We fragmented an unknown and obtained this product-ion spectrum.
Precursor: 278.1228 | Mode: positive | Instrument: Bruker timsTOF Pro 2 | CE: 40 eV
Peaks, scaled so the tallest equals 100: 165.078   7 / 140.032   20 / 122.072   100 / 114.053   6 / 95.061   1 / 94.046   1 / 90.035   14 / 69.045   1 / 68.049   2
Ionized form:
[M+H]+
What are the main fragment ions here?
165.078 C7H9N4O+; 140.032 C4H5F3NO+; 122.072 C6H8N3+; 114.053 C3H7F3N+
Elemental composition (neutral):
C10H14F3N5O
Which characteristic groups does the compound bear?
urea; trifluoromethyl
2D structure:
CN(CC(F)(F)F)C(=O)NC1CCCn2ncnc21
